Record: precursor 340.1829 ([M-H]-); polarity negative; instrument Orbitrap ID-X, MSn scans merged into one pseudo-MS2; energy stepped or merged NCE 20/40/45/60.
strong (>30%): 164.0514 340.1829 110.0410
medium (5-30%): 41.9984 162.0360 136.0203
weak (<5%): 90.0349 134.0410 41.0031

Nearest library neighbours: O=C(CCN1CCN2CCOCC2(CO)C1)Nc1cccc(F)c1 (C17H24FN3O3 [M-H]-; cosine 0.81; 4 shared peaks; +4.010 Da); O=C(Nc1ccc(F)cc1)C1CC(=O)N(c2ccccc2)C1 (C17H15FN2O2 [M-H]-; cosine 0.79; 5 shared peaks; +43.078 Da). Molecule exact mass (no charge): 341.1903. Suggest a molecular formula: C20H24FN3O. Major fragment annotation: 164.0514 C9H7FNO-, 110.0410 C6H5FN-, 41.9984 CNO-. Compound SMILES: Cc1ccccc1N1CCN(CCC(=O)Nc2ccc(F)cc2)CC1. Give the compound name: N-(4-fluorophenyl)-3-[4-(2-methylphenyl)piperazin-1-yl]propanamide.
